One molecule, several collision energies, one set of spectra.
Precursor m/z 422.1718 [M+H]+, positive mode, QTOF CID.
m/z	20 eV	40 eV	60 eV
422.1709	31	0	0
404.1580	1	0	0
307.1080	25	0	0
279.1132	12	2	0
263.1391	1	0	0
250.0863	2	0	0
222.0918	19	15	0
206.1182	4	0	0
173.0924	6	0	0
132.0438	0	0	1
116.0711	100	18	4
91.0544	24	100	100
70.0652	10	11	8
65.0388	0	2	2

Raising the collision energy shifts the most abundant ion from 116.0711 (C5H10NO2+) to 91.0544 (C7H7+).
Question: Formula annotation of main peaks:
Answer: 307.1080 C18H15N2O3+; 279.1132 C17H15N2O2+; 222.0918 C15H12NO+; 116.0711 C5H10NO2+; 91.0544 C7H7+; 70.0652 C4H8N+
Question: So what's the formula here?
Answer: C23H23N3O5
Question: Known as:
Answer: 1-{2-[(2-benzyl-3-oxo-2,3-dihydro-1H-isoindol-1-yl)formamido]acetyl}pyrrolidine-2-carboxylic acid
Question: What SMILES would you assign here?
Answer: O=C(O)C1CCCN1C(=O)CNC(=O)C1c2ccccc2C(=O)N1Cc1ccccc1
